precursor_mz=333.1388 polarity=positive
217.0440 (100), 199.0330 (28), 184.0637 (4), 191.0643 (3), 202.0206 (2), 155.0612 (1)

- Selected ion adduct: [M+H]+
- Deduce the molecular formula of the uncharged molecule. C16H20N4O2S
- Resolved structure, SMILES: Cc1cc(-c2ncccc2NC(=O)NC(C)C(=O)N(C)C)cs1
- Instrument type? Bruker timsTOF Pro 2
- Which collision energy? 40 eV
- CCS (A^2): 183.1
